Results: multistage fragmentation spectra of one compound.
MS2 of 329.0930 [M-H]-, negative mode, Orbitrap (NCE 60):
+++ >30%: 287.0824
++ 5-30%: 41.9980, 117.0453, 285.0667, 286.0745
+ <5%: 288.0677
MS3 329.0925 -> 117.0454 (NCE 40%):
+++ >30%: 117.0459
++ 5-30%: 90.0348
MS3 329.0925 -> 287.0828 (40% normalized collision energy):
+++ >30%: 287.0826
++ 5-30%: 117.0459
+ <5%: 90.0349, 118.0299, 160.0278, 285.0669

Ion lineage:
C20H13N2O3- -(C13H8O3)-> C7H5N2-
C20H13N2O3- -(C2H2O)-> C18H11N2O2-
Formula: C20H14N2O3
Smiles: CC(=O)Nc1ccc2c(c1)C(=O)N(c1ccc3ccccc3c1)C2=O
